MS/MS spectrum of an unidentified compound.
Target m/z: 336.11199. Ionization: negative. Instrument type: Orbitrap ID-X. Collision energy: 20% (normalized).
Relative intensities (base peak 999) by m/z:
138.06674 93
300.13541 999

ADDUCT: [M+Cl]-
FORMULA: C16H19N3O3
SMILES: CCc1onc(C)c1NC(=O)N1CCc2ccc(O)cc2C1
